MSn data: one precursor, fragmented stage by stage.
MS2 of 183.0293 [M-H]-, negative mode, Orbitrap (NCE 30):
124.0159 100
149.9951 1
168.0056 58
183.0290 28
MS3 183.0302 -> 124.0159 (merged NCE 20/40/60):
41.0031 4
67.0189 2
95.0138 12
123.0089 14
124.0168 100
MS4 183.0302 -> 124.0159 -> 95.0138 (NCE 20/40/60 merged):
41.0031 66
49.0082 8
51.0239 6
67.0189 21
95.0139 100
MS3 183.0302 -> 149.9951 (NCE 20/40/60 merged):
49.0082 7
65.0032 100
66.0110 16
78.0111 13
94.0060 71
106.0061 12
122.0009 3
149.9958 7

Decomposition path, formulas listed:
C8H7O5- -(C2H3O2)-> C6H4O3- -(CHO)-> C5H3O2-
C8H7O5- -(CH5O)-> C7H2O4-
Top-ranked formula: C8H8O5
Predicted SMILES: Oc1c(C(=O)O)ccc(OC)c1O
Which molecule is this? 2,3-Dihydroxy-4-methoxybenzoic acid
